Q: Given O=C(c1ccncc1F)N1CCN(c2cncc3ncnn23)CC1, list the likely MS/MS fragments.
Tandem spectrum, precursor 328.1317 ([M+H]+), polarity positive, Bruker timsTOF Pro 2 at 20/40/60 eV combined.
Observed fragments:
{76.018, 2.1}
{96.025, 13.9}
{109.052, 2.5}
{124.020, 38.0}
{162.078, 3.2}
{193.078, 21.4}
{328.133, 100.0}
CCS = 179.3
